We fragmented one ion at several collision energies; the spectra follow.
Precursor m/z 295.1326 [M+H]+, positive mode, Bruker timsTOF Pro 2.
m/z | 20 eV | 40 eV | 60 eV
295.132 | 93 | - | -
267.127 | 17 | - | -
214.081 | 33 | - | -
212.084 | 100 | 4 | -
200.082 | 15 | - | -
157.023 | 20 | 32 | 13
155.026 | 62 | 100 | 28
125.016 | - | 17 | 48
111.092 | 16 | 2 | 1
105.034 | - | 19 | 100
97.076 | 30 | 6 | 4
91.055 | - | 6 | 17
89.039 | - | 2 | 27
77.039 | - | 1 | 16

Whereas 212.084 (C11H15ClNO+) is the most intense fragment under gentle conditions, 105.034 (C7H5O+) prevails under harsh ones.
- Major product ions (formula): 212.084 C11H15ClNO+, 155.026 C8H8ClO+, 125.016 C7H6Cl+, 105.034 C7H5O+, 91.055 C7H7+, 89.039 C7H5+, 77.039 C6H5+
- Assigned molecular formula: C14H19ClN4O
- Annotation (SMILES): c1ccc(OC)c(Cl)c1CN(CC)Cc1cn(C)nn1
